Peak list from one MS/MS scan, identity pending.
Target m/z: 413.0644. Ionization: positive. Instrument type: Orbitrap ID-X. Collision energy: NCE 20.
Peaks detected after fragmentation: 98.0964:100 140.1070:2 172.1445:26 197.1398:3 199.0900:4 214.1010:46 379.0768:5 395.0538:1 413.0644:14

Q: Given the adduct [M+H]+, what is the neutral mass? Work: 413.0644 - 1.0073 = 412.0571 Da.
Allowing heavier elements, C16H21BrN4O2S fits at +0.6 ppm (RDBE 8).
Annotated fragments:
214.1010 C9H16N3OS+, loss of C7H6BrNO
199.0900 C9H15N2OS+, loss of C7H7BrN2O
172.1445 C8H18N3O+, loss of C8H4BrNOS
98.0964 C6H12N+, loss of C10H10BrN3O2S
Annotation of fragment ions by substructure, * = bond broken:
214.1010 *C(=S)NNC(=O)CCN1CCCCC1
172.1445 *NNC(=O)CCN1CCCCC1
98.0964 *CN1CCCCC1
Pretty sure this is N(C(=O)c1ccc(Br)cc1)C(=S)NNC(=O)CCN1CCCCC1 - formula checks out as C16H21BrN4O2S.
